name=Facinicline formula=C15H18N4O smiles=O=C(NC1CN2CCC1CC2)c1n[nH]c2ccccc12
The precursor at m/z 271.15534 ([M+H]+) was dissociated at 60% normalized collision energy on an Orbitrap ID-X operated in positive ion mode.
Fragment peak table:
INTENSE (over 30%): m/z 81.06964, 82.06487, 110.09620, 145.03956
MODERATE (5 to 30%): m/z 56.04932, 68.04922, 153.10213
